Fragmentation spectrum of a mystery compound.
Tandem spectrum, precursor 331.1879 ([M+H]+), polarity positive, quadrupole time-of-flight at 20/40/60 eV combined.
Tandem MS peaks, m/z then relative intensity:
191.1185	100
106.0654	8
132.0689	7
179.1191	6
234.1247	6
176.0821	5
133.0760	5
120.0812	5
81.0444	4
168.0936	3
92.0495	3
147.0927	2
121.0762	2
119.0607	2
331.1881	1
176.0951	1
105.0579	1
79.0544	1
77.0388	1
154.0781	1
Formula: C16H22N6O2
Smiles: CC1CN(c2ccc(CNC(=O)NCc3cc[nH]n3)cn2)CCO1
